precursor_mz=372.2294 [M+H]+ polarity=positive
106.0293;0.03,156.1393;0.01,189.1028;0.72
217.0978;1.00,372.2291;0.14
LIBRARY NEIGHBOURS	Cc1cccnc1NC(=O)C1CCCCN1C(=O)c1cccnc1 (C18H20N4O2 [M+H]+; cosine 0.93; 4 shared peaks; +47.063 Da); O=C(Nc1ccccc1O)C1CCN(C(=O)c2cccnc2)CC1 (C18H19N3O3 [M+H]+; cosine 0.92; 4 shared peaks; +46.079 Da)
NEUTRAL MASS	371.2209
CANDIDATE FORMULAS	C13H31ClFN7O2 (+2.5 ppm), C21H29N3O3 (+3.3 ppm), C21H29F4N (-4.0 ppm), C14H34FN5OS2 (+8.7 ppm), C15H34FN3O4S (-8.8 ppm); 42 CHNOPSFCl formulas within 10 ppm
FORMULA	C21H29N3O3
SMILES	CCOC1CC2(CCN(C(=O)C3CCCCN3C(=O)c3cccnc3)C2)C1
INSTRUMENT	Bruker timsTOF Pro 2
COLLISION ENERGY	20 eV
CCS	200.1
